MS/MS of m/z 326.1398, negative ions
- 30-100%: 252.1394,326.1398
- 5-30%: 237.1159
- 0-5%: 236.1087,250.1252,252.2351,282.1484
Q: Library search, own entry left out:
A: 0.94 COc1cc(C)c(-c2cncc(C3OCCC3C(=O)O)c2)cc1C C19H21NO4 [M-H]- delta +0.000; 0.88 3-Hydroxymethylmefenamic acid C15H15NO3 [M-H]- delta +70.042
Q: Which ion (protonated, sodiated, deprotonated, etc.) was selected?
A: [M-H]-
Q: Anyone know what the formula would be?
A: C19H21NO4
Q: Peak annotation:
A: 252.1394 C17H18NO-; 236.1087 C16H14NO-
Q: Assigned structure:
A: COc1cc(C)c(-c2cncc(C3OCCC3C(=O)O)c2)c(C)c1
Q: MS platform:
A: Bruker timsTOF Pro 2
Q: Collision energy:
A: 20 eV
Q: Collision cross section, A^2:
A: 187.3
